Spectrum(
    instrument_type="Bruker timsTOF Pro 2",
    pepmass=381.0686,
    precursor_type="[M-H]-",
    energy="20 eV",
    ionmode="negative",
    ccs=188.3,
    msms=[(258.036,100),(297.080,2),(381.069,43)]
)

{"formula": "C17H19ClN2O4S", "fragments": "258.036 C11H13ClNO2S-", "rdbe": "9", "groups": "amide, sulfonamide, benzene ring, piperidine, furan, aryl chloride", "smiles": "O=C(NCc1ccco1)c1cc(S(=O)(=O)N2CCCCC2)ccc1Cl"}
